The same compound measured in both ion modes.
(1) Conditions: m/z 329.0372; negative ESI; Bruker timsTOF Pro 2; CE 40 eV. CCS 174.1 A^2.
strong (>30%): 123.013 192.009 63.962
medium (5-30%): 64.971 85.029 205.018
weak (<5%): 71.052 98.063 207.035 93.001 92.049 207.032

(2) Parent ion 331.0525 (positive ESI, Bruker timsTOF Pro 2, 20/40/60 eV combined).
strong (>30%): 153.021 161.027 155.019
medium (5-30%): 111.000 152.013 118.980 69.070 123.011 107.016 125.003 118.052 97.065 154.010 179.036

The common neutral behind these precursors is 330.0445 from 329.0372 as [M-H]-; 330.0452 from 331.0525 as [M+H]+.
Q: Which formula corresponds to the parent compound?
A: C13H15ClN2O4S
Q: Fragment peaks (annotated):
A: from the [M+H]+ precursor, 153.021 C7H6ClN2+, 152.013 C10H2NO+, 123.011 C3H7O3S+, 111.000 C6H4Cl+, 107.016 C3H7O2S+
Q: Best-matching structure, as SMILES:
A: CC(c1nc(-c2ccc(Cl)cc2)no1)S(=O)(=O)CCCO
